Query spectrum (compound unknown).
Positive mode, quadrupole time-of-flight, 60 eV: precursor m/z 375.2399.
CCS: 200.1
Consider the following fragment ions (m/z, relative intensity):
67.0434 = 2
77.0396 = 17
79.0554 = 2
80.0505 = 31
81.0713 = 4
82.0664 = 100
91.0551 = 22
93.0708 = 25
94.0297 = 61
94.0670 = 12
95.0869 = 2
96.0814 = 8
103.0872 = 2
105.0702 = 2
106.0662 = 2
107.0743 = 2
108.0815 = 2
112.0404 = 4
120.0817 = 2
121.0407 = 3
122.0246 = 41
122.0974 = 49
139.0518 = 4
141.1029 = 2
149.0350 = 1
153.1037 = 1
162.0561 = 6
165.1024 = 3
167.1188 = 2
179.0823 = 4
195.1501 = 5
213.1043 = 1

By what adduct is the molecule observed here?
[M+H]+
Determine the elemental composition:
C20H30N4O3
Structure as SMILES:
CC(C)Oc1cccc(C(=O)NC2CC3CCC(C2)N3CC(=O)N(C)C)n1
